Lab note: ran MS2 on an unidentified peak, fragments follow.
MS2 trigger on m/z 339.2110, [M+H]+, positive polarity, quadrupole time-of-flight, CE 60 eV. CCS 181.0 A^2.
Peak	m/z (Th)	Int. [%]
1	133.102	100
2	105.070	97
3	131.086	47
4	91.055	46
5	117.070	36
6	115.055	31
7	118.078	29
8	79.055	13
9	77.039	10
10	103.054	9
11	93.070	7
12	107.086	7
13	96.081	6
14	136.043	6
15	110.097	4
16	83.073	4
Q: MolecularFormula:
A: C18H30N2O2S
Q: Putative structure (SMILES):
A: Cc1cc(C)cc(C(C)NC2CCN(CCS(C)(=O)=O)CC2)c1
